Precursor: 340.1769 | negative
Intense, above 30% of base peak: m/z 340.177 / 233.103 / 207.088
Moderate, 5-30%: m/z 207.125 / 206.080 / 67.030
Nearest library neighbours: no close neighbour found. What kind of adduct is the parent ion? [M-H]-. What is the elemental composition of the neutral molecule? C18H23N5O2. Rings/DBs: 10. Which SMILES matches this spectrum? Cc1ccc(N2CCN(CC(=O)NCCCn3ccnc3)C2=O)cc1. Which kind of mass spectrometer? Orbitrap ID-X. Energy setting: NCE 20%.
